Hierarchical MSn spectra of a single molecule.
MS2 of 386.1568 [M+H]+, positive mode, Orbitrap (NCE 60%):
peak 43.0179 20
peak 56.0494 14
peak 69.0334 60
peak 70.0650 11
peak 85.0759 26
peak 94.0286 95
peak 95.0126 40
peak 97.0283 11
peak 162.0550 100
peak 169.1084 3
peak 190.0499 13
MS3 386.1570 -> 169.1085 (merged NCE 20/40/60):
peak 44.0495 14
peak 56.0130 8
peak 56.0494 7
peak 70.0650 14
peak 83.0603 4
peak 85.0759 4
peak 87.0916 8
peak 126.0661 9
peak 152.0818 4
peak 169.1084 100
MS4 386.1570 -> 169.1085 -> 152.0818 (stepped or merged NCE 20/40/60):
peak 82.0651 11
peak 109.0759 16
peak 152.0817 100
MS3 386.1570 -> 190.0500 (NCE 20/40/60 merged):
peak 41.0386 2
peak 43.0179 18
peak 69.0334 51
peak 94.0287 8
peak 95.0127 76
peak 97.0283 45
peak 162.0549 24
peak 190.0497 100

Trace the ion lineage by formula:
C17H20N7O4+ -(C7H12N6O)-> C10H8NO3+
{"formula": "C17H19N7O4", "smiles": "Cc1oc(-c2ccco2)nc1CC(=O)N1CCN(C(=O)Cn2cnnn2)CC1"}
